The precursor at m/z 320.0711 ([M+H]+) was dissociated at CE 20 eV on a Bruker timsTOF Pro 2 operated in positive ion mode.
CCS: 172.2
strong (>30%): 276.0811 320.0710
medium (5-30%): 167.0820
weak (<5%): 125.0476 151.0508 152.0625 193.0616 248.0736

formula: C14H13N3O4S
smiles: COc1ccnc(Cn2nc(-c3cccs3)oc2=O)c1OC
name: 3-[(3,4-dimethoxypyridin-2-yl)methyl]-5-(thiophen-2-yl)-2,3-dihydro-1,3,4-oxadiazol-2-one
